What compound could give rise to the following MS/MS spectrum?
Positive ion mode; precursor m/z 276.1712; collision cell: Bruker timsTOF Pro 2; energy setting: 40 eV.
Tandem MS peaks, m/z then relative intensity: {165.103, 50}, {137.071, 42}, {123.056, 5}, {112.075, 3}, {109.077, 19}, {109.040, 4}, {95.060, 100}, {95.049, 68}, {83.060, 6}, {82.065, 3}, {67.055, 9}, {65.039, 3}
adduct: [M+H]+
fragments: 165.103 C9H13N2O+; 137.071 C7H9N2O+; 123.056 C6H7N2O+; 109.077 C6H9N2+; 95.060 C5H7N2+; 95.049 C6H7O+; 83.060 C4H7N2+; 67.055 C5H7+
formula: C15H21N3O2
rdbe: 7
groups: amide; pyrazole
name: N-[(2R,3S)-2-(1-methyl-1H-pyrazol-4-yl)oxan-3-yl]cyclopent-1-ene-1-carboxamide
smiles: c1nn(C)cc1C1OCCCC1NC(=O)C1=CCCC1
